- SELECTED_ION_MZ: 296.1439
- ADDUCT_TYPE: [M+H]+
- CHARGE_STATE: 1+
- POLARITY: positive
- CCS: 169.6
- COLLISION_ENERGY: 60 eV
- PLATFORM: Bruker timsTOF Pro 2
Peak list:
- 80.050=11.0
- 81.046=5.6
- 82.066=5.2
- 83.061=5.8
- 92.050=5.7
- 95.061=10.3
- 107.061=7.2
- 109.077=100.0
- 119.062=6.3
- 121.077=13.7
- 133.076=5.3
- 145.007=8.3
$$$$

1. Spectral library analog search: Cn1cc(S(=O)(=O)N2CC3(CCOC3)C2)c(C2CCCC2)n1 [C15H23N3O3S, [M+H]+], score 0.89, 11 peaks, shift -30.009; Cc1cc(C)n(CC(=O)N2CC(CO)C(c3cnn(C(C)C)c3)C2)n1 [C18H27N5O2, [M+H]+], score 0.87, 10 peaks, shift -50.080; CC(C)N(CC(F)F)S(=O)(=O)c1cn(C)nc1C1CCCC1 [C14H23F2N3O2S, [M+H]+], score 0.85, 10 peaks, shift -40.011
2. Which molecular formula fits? C14H21N3O2S
3. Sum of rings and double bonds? 6
4. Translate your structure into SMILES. CC#CCN(C)S(=O)(=O)c1cn(C)nc1C1CCCC1
